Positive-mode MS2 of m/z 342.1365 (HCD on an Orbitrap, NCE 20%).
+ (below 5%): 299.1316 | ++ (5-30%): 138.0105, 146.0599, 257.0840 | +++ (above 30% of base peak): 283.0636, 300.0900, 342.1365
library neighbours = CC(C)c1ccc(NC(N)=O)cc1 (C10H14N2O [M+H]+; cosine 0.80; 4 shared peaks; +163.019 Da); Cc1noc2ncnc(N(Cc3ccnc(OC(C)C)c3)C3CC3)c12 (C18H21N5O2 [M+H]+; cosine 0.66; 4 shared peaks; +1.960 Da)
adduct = [M+H]+
candidate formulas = C9H18ClF2N9O (+0.4 ppm), C19H20ClN3O (-0.8 ppm), C16H23NO5S (-1.4 ppm), C10H24N5O4PS (+1.6 ppm), C9H20F5N5OS (-4.8 ppm); 25 CHNOPSFCl formulas within 5 ppm
formula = C19H20ClN3O
neutral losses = C3H6 (propene) to 300.0900
rdbe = 11
smiles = CC(C)NC(=O)N1CC(c2ccccc2)C(c2ccc(Cl)cc2)=N1
